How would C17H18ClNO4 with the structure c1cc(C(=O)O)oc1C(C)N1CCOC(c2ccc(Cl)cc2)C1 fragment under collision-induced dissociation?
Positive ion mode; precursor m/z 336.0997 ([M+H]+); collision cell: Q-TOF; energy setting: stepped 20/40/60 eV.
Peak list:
(93.034 26%) C6H5O+
(95.050 2%) C6H7O+
(139.040 100%) C7H7O3+
(198.069 19%) C10H13ClNO+
(336.101 2%) C17H19ClNO4+
Collision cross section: 182.2
